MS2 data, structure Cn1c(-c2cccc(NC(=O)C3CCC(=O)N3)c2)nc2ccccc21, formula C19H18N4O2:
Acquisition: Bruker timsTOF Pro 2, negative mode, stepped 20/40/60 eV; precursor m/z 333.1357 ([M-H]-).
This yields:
mz,intensity,formula
180.0697,10,
207.0809,24,
220.0890,15,C14H10N3-
222.1043,52,C14H12N3-
333.1373,100,C19H17N4O2-
